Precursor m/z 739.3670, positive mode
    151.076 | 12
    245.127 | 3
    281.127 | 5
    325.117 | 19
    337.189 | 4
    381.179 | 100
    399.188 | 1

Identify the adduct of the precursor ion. [2M+Na]+
MONOISOTOPIC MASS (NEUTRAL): 358.1893
Deduce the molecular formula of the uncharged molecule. C20H26N2O4
MS2 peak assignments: 381.179 C20H26N2NaO4+; 337.189 C19H26N2NaO2+; 325.117 C16H18N2NaO4+; 281.127 C15H18N2NaO2+; 245.127 C12H18N2NaO2+; 151.076 C9H11O2+
Resolved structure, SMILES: COc1ccc(COC(=O)c2cc(C3CC3)n(C(C)(C)C)n2)cc1OC
Instrument: Bruker timsTOF Pro 2
Which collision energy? 40 eV
Collision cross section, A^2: 270.9
